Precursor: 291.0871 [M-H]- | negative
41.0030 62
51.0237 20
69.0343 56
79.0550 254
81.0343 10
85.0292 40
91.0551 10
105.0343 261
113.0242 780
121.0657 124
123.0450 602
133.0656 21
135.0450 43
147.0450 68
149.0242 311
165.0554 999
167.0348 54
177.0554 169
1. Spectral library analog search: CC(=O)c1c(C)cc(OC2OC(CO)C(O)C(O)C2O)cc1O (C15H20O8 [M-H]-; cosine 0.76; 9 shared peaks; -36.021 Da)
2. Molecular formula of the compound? C15H16O6
3. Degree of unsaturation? 8
4. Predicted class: Organic oxygen compounds > Organooxygen compounds > Carbonyl compounds
5. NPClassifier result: Polyketides / Phloroglucinols / Dimeric phloroglucinols
6. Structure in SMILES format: CC(=O)c1cc(C)c(O)c(CC2=C(O)C(C)OC2=O)c1O
7. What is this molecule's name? Peniphenone D
8. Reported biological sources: Penicillium dipodomyicola
9. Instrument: Orbitrap ID-X
10. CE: NCE 60%
